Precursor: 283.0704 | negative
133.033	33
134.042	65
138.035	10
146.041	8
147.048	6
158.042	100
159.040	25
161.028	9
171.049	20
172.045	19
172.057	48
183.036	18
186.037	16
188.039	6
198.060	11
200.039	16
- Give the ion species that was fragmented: [M-H]-
- Neutral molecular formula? C13H11F3N2O2
- Compound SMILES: O=C(c1cc2cc(F)ccc2[nH]1)N1CC(O)(C(F)F)C1
- Which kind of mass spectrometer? Bruker timsTOF Pro 2
- Collision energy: 40 eV
- Collision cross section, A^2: 154.9
